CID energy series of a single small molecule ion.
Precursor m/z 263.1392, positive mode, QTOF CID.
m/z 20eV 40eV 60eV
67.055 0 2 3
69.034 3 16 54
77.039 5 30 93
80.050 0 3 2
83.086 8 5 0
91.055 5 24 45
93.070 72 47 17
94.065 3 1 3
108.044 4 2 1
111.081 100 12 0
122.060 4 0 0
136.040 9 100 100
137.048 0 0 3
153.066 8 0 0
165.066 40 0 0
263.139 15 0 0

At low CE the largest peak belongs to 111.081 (C7H11O+); by high CE, 136.040 (C7H6NO2+) is largest.
Which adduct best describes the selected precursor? [M+H-CH3OH]+
Q: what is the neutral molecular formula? C15H22N2O4
Any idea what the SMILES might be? COC(=O)C(CNC(=O)c1cc(C2CC2)on1)CC(C)C
